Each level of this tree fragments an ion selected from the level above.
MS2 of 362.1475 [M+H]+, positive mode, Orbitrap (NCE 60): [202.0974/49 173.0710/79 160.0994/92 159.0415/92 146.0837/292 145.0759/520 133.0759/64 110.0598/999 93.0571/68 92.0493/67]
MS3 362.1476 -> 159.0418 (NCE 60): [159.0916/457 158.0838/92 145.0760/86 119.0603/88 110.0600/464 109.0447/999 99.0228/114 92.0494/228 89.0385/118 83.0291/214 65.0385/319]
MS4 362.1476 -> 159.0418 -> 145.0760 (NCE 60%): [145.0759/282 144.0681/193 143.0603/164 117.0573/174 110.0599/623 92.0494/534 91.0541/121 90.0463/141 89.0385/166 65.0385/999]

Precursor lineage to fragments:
C19H19F3N3O+ -(C11H13N3O)-> C8H6F3+
1. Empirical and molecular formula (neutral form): C19H18F3N3O
2. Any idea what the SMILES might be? Cc1ccn2c(C(=O)N(C)Cc3cccc(C(F)(F)F)c3)c(C)nc2c1
